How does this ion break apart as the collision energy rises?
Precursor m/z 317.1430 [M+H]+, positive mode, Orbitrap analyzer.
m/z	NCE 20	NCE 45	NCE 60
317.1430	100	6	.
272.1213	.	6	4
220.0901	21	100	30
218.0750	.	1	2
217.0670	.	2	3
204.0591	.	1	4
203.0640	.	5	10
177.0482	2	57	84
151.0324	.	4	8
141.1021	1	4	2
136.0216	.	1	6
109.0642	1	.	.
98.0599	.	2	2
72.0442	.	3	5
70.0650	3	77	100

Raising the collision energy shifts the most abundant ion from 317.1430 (C16H21N4OS+) to 70.0650 (C4H8N+).
{"fragments": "220.0901 C11H14N3S+; 177.0482 C9H9N2S+; 70.0650 C4H8N+", "formula": "C16H20N4OS", "smiles": "O=C1NCCCC1N1CCN(c2nsc3ccccc23)CC1", "name": "3-[4-(1,2-benzothiazol-3-yl)piperazin-1-yl]piperidin-2-one"}
